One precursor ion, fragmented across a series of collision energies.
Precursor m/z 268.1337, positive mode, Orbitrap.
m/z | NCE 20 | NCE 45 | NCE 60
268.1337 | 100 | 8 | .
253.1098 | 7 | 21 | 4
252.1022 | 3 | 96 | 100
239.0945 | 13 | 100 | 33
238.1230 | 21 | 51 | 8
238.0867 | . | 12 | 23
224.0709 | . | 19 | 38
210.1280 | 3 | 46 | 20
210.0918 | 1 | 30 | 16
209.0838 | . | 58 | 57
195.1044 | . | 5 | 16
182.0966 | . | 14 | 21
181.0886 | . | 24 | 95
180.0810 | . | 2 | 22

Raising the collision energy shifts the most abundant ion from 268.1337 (C17H18NO2+) to 252.1022 (C16H14NO2+).
In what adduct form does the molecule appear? [M+H]+. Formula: C17H17NO2. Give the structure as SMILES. CCc1cccc2c1N(C)Cc1cc3c(cc1-2)OCO3. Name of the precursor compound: HLY78.
